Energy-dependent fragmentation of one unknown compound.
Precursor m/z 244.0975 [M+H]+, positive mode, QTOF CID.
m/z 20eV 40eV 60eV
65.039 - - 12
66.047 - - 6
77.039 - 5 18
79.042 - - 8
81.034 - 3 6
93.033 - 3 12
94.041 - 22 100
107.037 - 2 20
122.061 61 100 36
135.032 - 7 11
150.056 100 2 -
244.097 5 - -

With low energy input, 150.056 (C8H8NO2+) is the prominent product ion; with high energy input, 94.041 (C6H6O+) is.
- Major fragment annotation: 150.056 C8H8NO2+, 135.032 C7H5NO2+, 122.061 C7H8NO+, 107.037 C6H5NO+, 94.041 C6H6O+, 93.033 C6H5O+, 77.039 C6H5+, 65.039 C5H5+
- What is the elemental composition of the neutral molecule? C14H13NO3
- Tentative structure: c1(OC(=O)N(C)c2ccc(O)cc2)ccccc1
- Exam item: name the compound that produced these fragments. phenyl N-(4-hydroxyphenyl)-N-methylcarbamate
